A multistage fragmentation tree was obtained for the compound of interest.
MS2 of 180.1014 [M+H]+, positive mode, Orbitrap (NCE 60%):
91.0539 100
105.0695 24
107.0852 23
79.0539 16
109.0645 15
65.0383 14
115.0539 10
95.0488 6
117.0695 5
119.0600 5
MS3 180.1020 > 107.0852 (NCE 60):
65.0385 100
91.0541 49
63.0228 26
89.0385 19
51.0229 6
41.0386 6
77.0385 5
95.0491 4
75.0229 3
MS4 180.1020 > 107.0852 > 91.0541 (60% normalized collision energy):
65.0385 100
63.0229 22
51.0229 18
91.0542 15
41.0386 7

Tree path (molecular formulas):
C10H14NO2+ -(C2H3NO2)-> C8H11+ -(CH4)-> C7H7+
1. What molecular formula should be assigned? C10H13NO2
2. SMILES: c1c(C)cc(C)cc1C(N)C(=O)O
